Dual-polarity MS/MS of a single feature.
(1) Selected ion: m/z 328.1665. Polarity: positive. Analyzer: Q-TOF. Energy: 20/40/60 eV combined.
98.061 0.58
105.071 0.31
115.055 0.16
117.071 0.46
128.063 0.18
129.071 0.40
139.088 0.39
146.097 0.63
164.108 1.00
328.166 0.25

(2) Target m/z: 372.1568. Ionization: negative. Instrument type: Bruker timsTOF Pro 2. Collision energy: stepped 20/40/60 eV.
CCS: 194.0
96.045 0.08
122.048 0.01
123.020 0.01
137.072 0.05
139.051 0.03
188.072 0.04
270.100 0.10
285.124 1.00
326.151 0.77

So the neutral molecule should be 327.1592 from 328.1665 as [M+H]+; 327.1586 from 372.1568 as [M+HCOO]-.
Q: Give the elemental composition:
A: C18H21N3O3
Q: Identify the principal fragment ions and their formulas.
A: from the [M+H]+ precursor, 164.108 C10H14NO+, 146.097 C10H12N+, 129.071 C10H9+, 117.071 C9H9+, 98.061 C5H8NO+
Q: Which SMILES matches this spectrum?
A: Cc1noc(C2CC2)c1NC(=O)NCC1Cc2ccccc2CO1
